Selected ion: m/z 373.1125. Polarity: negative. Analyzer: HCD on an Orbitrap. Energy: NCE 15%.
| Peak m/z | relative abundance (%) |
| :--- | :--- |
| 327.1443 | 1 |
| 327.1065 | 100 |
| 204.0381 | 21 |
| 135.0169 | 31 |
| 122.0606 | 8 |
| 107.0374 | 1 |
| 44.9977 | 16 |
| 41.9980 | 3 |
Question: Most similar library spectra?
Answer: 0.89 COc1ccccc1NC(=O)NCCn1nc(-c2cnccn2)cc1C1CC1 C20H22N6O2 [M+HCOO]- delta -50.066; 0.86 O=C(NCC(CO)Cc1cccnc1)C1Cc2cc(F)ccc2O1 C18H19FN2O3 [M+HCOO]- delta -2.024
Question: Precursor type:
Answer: [M+HCOO]-
Question: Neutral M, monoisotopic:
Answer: 328.1147
Question: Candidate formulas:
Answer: C12H12N10O2 (-0.5 ppm), C14H15F3N4O2 (-1.3 ppm), C10H22FN4O3PS (+2.7 ppm), C17H22F2S2 (+3.7 ppm), C11H25ClN4OS2 (-4.7 ppm); 31 CHNOPSFCl formulas within 5 ppm
Question: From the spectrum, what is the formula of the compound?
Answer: C14H15F3N4O2
Question: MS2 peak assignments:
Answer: 327.1065 C14H14F3N4O2-, 135.0169 C4H2F3N2-, 122.0606 C7H8NO-
Question: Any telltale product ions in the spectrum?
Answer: 41.9980 = cyanate
Question: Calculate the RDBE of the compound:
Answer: 8
Question: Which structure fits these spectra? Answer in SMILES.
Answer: COc1cccc(NC(=O)NCCn2ccc(C(F)(F)F)n2)c1
